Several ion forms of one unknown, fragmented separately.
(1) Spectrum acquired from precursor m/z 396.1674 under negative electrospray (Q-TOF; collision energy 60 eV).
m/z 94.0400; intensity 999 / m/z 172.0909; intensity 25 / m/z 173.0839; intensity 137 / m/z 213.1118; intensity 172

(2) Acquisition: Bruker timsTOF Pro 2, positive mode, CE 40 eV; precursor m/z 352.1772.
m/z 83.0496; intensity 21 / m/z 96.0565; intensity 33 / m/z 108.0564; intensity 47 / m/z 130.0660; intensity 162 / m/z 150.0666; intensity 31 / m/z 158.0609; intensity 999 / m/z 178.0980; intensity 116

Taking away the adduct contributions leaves 351.1692 from 396.1674 as [M+HCOO]-, 351.1699 from 352.1772 as [M+H]+.
Question: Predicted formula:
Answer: C19H21N5O2
Question: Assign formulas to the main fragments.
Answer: from the [M+H]+ precursor, 178.0980 C9H12N3O+, 158.0609 C10H8NO+, 130.0660 C9H8N+, 108.0564 C5H6N3+, 96.0565 C4H6N3+
Question: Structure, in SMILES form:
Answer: Cn1ccc2ccc(C(=O)NC3CCOCC3Nc3ccncn3)cc21
